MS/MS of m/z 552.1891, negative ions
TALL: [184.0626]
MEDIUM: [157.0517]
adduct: [M-H]-
formula: C26H23F4N9O
fragments: 184.0626 C9H6N5-; 157.0517 C8H5N4-
rdbe: 18
groups: amide; tertiary amine; nitrile; pyridine; piperidine; pyrazole; pyrimidine
smiles: N#CCC1(n2cc(-c3ncnc4[nH]ccc34)cn2)CN(C2CCN(C(=O)c3ccnc(C(F)(F)F)c3F)CC2)C1
name: Itacitinib
instrument: Orbitrap ID-X
collision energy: NCE 45%
